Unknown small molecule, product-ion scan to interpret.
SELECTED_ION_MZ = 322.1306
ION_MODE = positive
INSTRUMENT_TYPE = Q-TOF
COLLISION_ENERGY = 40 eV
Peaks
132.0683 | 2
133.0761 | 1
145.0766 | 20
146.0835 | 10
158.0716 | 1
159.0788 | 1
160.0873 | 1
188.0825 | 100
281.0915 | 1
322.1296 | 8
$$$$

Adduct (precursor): [M+H]+
exact_mass_neutral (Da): 321.1226
Q: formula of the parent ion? C17H16N5O2+
Propose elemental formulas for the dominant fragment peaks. 146.0835 C9H10N2+, 145.0766 C9H9N2+
Peak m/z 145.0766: C9H9N2+
Assign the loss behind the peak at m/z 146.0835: C8H6N3O2
What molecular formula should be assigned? C17H15N5O2
Hydrogen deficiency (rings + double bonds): 13
Present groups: nitrile, pyridine, imidazole, pyrimidine
Structure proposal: Cc1nc2ccccn2c1Cn1c(=O)c(C#N)cn(C2CC2)c1=O
